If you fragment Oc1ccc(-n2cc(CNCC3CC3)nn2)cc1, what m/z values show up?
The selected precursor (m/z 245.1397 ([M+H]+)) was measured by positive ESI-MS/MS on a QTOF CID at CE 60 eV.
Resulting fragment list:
short (below 5%): 78.0347,93.0340 [C6H5O+],146.0608
medium (5-30%): 75.0241 [C6H3+],77.0393 [C6H5+],89.0392,90.0470,101.0390,116.0506,128.0500
tall (above 30% of base peak): 91.0551,117.0581
CCS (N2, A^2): 164.5
